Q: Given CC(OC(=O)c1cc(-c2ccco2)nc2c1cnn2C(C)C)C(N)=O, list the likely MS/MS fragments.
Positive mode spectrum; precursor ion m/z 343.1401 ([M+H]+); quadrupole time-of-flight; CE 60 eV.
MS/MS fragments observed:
mz,intensity
77.0387,8
103.0544,13
104.0499,16
105.0340,7
117.0575,7
118.0647,6
119.0505,11
129.0451,8
129.0573,7
130.0619,18
131.0604,33
141.0455,7
146.0611,16
156.0549,25
157.0639,100
174.0580,10
184.0509,15
201.0535,20
202.0606,23
230.0566,76
